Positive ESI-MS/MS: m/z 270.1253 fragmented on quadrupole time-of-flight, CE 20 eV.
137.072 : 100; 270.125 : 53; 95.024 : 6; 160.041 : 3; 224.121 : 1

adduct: [M+H]+
neutral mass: 269.1176
candidate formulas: C14H20ClNO2 (-0.9 ppm), C12H16FN3O3 (+1.7 ppm), C10H18F3N3S (+2.5 ppm), C12H19ClF3N (+8.2 ppm); 19 CHNOPSFCl formulas within 10 ppm
formula: C12H16FN3O3
smiles: CCCn1cc(C(=O)N2CCC(F)(C(=O)O)C2)cn1
